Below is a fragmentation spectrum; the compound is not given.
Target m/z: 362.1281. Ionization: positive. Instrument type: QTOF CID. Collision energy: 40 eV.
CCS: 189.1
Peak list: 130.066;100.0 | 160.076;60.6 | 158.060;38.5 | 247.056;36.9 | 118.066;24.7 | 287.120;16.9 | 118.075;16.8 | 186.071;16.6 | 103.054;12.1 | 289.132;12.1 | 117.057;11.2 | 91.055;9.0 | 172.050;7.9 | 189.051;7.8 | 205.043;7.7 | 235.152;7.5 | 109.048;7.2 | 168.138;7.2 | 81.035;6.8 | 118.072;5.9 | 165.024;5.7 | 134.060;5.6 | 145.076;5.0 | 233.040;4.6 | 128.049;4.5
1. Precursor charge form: [M+Na]+
2. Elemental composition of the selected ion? C19H18FN3NaO2+
3. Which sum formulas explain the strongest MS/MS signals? 289.132 C17H18N2NaO+; 158.060 C10H8NO+; 145.076 C9H9N2+; 134.060 C8H8NO+; 130.066 C9H8N+; 118.066 C8H8N+; 117.057 C8H7N+; 103.054 C8H7+
4. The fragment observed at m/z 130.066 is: C9H8N+
5. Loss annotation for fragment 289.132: C2FNO
6. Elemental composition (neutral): C19H18FN3O2
7. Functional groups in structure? amide, nitrile, benzene ring, aryl fluoride
8. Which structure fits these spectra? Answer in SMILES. N(C(=O)CNC(=O)c1ccc(C#N)cc1)C(C)(C)c1ccc(F)cc1
